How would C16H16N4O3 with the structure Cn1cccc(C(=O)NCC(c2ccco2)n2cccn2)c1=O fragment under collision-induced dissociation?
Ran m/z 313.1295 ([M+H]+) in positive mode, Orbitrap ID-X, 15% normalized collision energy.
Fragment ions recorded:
**STRONG, above 30% of base peak** 245.092 [C13H13N2O3+]
**MEDIUM, 5-30%** 154.050	227.082 [C13H11N2O2+]
**WEAK, below 5%** 136.040 [C7H6NO2+]
